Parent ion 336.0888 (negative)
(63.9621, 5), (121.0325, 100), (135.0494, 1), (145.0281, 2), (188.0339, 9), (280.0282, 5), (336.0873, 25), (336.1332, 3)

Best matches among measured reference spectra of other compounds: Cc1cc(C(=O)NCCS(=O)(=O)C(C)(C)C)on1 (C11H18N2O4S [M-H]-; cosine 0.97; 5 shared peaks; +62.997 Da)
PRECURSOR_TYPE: [M-H]-
Monoisotopic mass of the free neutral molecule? 337.0959
Molecular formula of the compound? C14H18F3NO3S
Q: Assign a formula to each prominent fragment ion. 280.0282 C10H9F3NO3S-; 188.0339 C8H5F3NO-; 121.0325 C4H9O2S-; 63.9621 O2S-
Can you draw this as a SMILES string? O=C(NCCS(=O)(=O)C(C)(C)C)c1cccc(C(F)(F)F)c1
Instrument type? Bruker timsTOF Pro 2
Energy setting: 20/40/60 eV combined
CCS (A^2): 185.7
